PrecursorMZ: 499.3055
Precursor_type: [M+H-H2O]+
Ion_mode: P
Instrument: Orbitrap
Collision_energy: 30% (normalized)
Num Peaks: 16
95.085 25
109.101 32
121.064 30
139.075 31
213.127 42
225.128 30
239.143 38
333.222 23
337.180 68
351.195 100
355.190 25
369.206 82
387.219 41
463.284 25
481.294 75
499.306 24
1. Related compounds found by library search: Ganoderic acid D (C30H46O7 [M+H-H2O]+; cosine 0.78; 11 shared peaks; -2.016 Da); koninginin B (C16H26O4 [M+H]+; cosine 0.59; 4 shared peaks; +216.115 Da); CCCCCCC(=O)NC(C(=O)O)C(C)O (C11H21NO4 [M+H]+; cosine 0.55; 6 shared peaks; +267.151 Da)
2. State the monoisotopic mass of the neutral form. 516.3087
3. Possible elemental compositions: C30H44O7 (+0.2 ppm), C27H45FO8 (-2.0 ppm), C23H49O10P (+4.8 ppm); 80 CHNOPSFCl formulas within 5 ppm
4. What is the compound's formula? C30H44O7
5. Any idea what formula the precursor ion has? C30H43O6+
6. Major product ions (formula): 481.294 C30H41O5+; 369.206 C23H29O4+; 351.195 C23H27O3+
7. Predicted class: Lipids and lipid-like molecules / Prenol lipids
8. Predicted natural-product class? Terpenoids > Triterpenoids
9. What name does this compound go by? Ganoderic acid B
10. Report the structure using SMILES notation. CC(CC(=O)CC(C)C1CC(=O)C2(C)C3=C(C(=O)CC12C)C1(C)CCC(O)C(C)(C)C1CC3O)C(=O)O
11. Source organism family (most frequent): Ganodermataceae
